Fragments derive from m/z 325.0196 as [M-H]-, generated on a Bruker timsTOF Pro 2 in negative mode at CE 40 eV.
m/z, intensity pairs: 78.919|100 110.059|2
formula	C13H15BrN2O3
precursor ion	C13H14BrN2O3-
fragments	78.919 Br-
smiles	o1c(C(=O)NCc2c(CC)noc2C)cc(C)c1Br
name	5-bromo-N-[(3-ethyl-5-methyl-1,2-oxazol-4-yl)methyl]-4-methylfuran-2-carboxamide
